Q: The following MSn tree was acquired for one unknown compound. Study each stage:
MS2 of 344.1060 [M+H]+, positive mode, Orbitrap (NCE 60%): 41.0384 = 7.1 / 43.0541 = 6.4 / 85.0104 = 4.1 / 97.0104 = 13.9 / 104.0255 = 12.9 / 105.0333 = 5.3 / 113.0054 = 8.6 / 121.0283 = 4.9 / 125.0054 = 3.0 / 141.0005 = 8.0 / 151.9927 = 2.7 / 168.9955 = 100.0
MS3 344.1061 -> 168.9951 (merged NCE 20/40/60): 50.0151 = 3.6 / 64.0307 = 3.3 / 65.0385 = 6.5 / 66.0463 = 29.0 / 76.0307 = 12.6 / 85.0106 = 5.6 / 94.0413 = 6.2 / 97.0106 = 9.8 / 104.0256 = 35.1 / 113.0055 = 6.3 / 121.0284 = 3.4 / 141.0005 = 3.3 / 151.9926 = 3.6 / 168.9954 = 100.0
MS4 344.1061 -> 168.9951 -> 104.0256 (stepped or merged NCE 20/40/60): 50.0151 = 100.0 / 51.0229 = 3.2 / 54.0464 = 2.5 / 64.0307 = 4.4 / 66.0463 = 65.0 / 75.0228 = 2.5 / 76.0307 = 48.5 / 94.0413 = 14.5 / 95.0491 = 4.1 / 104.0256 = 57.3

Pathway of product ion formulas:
C17H18N3O3S+ -(C10H13N3)-> C7H5O3S+ -(HO2S)-> C7H4O+
What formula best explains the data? C17H17N3O3S. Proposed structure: CCCS(=O)(=O)c1ccccc1C(=O)Nc1nc2ccccc2[nH]1.
